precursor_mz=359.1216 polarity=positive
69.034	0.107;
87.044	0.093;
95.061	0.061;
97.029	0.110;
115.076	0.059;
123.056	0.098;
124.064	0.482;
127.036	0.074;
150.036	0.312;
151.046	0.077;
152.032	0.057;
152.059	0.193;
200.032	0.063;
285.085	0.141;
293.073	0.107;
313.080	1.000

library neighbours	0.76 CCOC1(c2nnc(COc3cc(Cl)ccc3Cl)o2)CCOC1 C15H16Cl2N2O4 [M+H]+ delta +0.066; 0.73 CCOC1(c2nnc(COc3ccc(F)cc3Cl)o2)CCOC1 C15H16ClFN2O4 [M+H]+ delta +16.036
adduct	[M+H]+
formula	C16H17F3N2O4
smiles	CCOC1(c2nnc(COc3ccccc3C(F)(F)F)o2)CCOC1
instrument	Bruker timsTOF Pro 2
collision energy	20/40/60 eV combined
ccs	174.7
